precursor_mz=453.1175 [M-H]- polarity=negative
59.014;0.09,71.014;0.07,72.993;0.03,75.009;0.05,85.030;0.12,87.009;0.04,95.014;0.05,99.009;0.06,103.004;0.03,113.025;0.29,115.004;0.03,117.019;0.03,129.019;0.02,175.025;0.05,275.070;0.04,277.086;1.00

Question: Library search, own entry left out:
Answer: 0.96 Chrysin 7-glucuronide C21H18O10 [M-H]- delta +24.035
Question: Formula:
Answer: C24H22O9
Question: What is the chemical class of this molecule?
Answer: Benzenoids > Benzene and substituted derivatives > Terphenyls
Question: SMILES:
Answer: O=C(O)C1OC(Oc2c(-c3ccccc3)cc(O)c(-c3ccccc3)c2O)C(O)C(O)C1O
Question: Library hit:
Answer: Echoside C
Question: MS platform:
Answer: Orbitrap ID-X
Question: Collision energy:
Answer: NCE 30%
